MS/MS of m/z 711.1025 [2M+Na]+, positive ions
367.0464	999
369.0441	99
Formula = C17H13ClN2O4
Instrument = Bruker timsTOF Pro 2
Collision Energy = 20 eV
Ccs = 248.2
